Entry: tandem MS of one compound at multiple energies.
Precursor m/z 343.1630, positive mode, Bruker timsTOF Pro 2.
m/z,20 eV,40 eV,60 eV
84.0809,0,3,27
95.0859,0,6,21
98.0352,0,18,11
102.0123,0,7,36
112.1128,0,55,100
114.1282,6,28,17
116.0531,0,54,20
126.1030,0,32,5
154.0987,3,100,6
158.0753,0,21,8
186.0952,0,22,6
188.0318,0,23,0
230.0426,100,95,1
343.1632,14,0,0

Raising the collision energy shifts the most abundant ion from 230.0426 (C8H12N3OS2+) to 112.1128 (C7H14N+).
{"adduct": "[M+H]+", "fragments": "230.0426 C8H12N3OS2+, 188.0318 C6H10N3S2+, 186.0952 C9H16NOS+, 158.0753 C6H12N3S+, 116.0531 C5H10NS+, 114.1282 C7H16N+, 112.1128 C7H14N+, 102.0123 C2H4N3S+", "formula": "C15H26N4OS2", "smiles": "CCC1CCCCN1C(=O)CSc1nnc(NCC(C)C)s1"}
